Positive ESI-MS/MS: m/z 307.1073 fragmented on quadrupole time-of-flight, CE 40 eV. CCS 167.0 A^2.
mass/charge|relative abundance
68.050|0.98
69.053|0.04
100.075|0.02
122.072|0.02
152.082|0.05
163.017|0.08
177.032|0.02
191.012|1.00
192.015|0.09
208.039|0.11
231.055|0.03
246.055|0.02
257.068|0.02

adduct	[M+H]+
formula	C13H14F4N2O2
smiles	COC1CNCC1NC(=O)c1cccc(C(F)(F)F)c1F
